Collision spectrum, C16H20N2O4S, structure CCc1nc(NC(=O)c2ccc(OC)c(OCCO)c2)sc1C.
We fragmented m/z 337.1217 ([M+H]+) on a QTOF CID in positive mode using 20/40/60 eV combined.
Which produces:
195.0659:999 151.0394:484 337.1229:320 123.0443:216 108.0209:106 77.0387:52 93.0337:30 95.0494:30
